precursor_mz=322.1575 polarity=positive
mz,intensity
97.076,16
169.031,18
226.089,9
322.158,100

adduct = [M+H]+
formula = C16H23N3O2S
fragments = 226.089 C11H16NO2S+; 169.031 C8H9O2S+; 97.076 C5H9N2+
smiles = Cc1cc(C)n(C(C)CNS(=O)(=O)c2ccc(C)c(C)c2)n1
instrument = Orbitrap ID-X
collision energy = NCE 20
